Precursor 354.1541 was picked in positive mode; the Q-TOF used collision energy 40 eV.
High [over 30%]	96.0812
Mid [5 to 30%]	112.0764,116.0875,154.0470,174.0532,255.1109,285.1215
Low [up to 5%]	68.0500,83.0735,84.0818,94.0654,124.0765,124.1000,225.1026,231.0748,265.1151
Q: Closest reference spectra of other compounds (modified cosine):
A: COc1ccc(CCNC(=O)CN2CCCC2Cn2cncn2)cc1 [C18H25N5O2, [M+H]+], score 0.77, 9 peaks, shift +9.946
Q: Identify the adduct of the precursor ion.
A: [M+H]+
Q: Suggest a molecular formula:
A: C16H18F3N5O
Q: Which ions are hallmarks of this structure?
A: 84.0818 = tetrahydropyridinium (piperidine type)
Q: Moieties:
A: amide; tertiary amine; benzene ring; piperidine; trifluoromethyl
Q: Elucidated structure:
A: O=C(CN1CCCC(n2ccnn2)C1)Nc1ccccc1C(F)(F)F
